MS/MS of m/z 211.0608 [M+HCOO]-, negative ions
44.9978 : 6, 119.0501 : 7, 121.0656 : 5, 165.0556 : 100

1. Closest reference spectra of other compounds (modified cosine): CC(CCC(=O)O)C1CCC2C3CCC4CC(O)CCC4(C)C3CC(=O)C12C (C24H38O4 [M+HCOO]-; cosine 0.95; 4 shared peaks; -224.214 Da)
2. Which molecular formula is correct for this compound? C9H10O3
3. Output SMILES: O=C(O)CCc1cccc(O)c1
4. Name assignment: 3-(3-hydroxyphenyl)propanoic acid
5. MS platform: Orbitrap ID-X
6. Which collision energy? NCE 15%
